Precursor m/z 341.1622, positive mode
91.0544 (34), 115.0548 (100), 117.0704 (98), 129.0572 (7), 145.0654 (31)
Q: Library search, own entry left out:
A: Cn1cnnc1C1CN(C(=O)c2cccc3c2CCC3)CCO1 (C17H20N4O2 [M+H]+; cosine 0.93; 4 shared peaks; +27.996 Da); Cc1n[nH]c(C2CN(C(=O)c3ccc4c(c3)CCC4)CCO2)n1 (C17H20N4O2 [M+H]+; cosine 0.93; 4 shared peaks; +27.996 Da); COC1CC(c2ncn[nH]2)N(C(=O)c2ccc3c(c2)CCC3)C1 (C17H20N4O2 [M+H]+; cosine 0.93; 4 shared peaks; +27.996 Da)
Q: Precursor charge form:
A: [M+H]+
Q: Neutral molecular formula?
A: C18H20N4O3
Q: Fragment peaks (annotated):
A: 117.0704 C9H9+; 115.0548 C9H7+; 91.0544 C7H7+
Q: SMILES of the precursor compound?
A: O=C(NC1CC(C(=O)O)CC1n1ccnn1)c1cccc2c1CCC2
Q: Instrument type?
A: Bruker timsTOF Pro 2
Q: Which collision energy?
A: 60 eV
